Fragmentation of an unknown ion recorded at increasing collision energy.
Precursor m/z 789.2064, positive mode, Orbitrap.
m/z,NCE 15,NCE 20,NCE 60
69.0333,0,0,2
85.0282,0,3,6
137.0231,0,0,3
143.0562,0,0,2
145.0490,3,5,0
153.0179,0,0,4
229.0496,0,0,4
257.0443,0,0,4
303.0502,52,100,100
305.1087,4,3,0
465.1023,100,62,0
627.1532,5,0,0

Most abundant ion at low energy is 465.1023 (C21H21O12+); at high energy it is 303.0502 (C15H11O7+).
1. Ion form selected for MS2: [M+H]+
2. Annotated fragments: 465.1023 C21H21O12+; 303.0502 C15H11O7+
3. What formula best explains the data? C33H40O22
4. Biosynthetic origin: Shikimates and Phenylpropanoids > Flavonoids
5. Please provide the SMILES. O=c1c(OC2OC(CO)C(O)C(O)C2O)c(-c2ccc(O)c(O)c2)oc2cc(OC3OC(COC4OC(CO)C(O)C(O)C4O)C(O)C(O)C3O)cc(O)c12
6. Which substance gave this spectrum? Quercetin 3-O-beta-D-glucose-7-O-beta-D-gentiobioside
7. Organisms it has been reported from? Gleditsia triacanthos
